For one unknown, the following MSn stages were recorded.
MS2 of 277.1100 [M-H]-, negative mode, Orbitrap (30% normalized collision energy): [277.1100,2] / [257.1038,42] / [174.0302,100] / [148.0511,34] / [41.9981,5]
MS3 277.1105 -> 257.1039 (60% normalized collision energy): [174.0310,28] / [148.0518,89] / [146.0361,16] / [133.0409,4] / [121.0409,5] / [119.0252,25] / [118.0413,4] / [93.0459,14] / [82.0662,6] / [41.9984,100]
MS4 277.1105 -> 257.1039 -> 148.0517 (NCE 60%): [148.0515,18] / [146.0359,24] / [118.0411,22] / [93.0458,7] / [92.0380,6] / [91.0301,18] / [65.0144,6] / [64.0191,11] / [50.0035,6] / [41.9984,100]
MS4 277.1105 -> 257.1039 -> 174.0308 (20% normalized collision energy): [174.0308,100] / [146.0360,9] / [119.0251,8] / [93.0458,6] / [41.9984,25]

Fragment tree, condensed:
C13H14FN4O2- -(FH)-> C13H13N4O2- -(C6H7NO)-> C7H6N3O-
C13H14FN4O2- -(FH)-> C13H13N4O2- -(C5H9N)-> C8H4N3O2-
formula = C13H15FN4O2
smiles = c1(NC(=O)N2CCCC(F)C2)cnc2c(c1)CNC2=O
